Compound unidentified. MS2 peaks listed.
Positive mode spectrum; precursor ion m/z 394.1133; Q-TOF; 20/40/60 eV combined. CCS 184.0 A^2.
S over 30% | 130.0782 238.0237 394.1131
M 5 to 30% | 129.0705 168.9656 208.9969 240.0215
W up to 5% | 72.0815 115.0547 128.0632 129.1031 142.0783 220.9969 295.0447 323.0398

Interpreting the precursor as [M+H]+ gives M = 394.1133 - 1.0073, i.e. 393.1060 Da.
Allowing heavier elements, C18H24BrN3O2 fits at +2.1 ppm (RDBE 8).
With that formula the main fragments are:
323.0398 C14H16BrN2O2+, loss of pyrrolidine (C4H9N)
238.0237 C11H13BrN+, loss of C7H12N2O2
208.9969 C10H10Br+, loss of C8H15N3O2
168.9656 C7H6Br+, loss of C11H19N3O2
142.0783 C11H10+, loss of C7H15BrN3O2
130.0782 C10H10+, loss of C8H15BrN3O2
129.1031 C6H13N2O+, loss of C12H12BrNO
129.0705 C10H9+, loss of C8H16BrN3O2
115.0547 C9H7+, loss of C9H18BrN3O2
Proposed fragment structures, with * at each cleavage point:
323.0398 *C(=O)CNC(=O)CN1CCCC1c1cccc(Br)c1
238.0237 *CN1CCCC1c1cccc(Br)c1
208.9969 *CCCC(*)c1cccc(Br)c1
168.9656 *C(*)c1cccc(Br)c1
Pretty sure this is 2-[2-(3-bromophenyl)pyrrolidin-1-yl]-N-[2-oxo-2-(pyrrolidin-1-yl)ethyl]acetamide, C18H24BrN3O2, SMILES O=C(CN1CCCC1c1cccc(Br)c1)NCC(=O)N1CCCC1.
